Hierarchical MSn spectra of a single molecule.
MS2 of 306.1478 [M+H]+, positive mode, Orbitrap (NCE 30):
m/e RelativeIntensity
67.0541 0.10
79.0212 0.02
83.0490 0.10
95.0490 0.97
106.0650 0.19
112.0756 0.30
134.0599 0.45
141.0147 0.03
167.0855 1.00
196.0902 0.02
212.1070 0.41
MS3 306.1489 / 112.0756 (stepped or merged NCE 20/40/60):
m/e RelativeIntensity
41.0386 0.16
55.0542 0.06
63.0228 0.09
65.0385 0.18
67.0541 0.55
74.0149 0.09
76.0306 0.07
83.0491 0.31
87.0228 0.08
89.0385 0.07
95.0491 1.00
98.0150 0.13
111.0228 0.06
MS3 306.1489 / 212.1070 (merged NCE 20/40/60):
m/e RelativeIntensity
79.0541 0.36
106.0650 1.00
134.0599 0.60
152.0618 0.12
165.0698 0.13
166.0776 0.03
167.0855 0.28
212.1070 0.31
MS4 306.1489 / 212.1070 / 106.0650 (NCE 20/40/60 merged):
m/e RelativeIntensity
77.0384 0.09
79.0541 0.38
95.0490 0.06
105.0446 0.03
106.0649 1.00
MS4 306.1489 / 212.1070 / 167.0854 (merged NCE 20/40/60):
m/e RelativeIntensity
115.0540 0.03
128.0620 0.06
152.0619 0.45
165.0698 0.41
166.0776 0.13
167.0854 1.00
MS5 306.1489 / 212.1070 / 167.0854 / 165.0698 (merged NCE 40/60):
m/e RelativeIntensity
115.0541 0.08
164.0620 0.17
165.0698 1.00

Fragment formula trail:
C20H20NO2+, minus C14H10O gives C6H10NO+
C20H20NO2+, minus C6H6O gives C14H14NO+, minus C7H6O gives C7H8N+
C20H20NO2+, minus C6H6O gives C14H14NO+, minus CH3NO gives C13H11+, minus H2 gives C13H9+
What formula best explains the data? C20H19NO2. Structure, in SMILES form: O=C(NCCc1ccoc1)C(c1ccccc1)c1ccccc1.
